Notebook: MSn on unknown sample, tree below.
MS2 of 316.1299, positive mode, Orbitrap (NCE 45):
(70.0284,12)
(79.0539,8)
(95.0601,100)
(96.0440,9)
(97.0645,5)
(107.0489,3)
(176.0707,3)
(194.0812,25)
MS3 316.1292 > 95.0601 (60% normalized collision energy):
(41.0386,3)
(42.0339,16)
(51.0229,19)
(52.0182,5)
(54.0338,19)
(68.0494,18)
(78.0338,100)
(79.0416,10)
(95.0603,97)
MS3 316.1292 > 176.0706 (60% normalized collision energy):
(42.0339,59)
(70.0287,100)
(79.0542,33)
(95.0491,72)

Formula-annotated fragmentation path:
C16H18N3O4+ -(C11H11NO4)-> C5H7N2+
C16H18N3O4+ -(C6H8N2O2)-> C10H10NO2+
{"adduct": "[M+H]+", "formula": "C16H17N3O4", "smiles": "CC(C(=O)Nc1ccncc1)N1C(=O)C2C3CCC(O3)C2C1=O"}
